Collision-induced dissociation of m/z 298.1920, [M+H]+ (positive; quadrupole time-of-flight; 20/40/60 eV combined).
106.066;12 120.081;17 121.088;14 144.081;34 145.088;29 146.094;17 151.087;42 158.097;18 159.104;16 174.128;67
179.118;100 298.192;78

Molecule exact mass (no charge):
297.1841
Formula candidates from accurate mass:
C18H23N3O (+2.1 ppm), C12H25F2N3O3 (-5.6 ppm), C13H23F4N3 (+6.4 ppm), C14H29ClFNO2 (-7.9 ppm); 15 CHNOPSFCl formulas within 10 ppm
What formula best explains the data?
C18H23N3O
Can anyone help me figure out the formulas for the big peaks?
179.118 C10H15N2O+; 174.128 C12H16N+; 159.104 C11H13N+; 158.097 C11H12N+; 151.087 C8H11N2O+; 145.088 C10H11N+; 144.081 C10H10N+; 120.081 C8H10N+
Report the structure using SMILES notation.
CCC1CN(C)c2ccccc2CN1C(=O)C1(C#N)CCC1
